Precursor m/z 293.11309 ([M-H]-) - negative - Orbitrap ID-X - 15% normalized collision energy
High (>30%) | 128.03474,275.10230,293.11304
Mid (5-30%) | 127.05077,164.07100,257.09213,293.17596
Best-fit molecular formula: C14H18N2O5. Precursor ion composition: C14H17N2O5-. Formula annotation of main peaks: 275.10230 C14H15N2O4-, 257.09213 C14H13N2O3-, 164.07100 C9H10NO2-, 128.03474 C5H6NO3-, 127.05077 C5H7N2O2-. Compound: H-gamma-glu-phe-oh. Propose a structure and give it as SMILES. NC(CCC(=O)NC(Cc1ccccc1)C(=O)O)C(=O)O. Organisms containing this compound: Allium sativum, Allium cepa.
